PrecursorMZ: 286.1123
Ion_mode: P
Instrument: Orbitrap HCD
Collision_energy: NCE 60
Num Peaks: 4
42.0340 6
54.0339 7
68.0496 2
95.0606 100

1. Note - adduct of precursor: [M+H-H2O]+
2. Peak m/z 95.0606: C5H7N2+
3. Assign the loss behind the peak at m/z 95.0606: C9H9N3S
4. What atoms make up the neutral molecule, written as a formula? C14H17N5OS
5. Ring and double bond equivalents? 9
6. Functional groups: alcohol, thiophene, pyrazole
7. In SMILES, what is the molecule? Cn1cc(Cn2cc(CC(C)(O)c3cccs3)nn2)cn1
